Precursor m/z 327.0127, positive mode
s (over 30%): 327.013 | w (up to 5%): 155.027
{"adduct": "[M+H]+", "neutral_mass": "326.0055", "formula": "C16H11BrN2O", "rdbe": "12", "instrument": "Orbitrap ID-X", "collision_energy": "NCE 20%"}
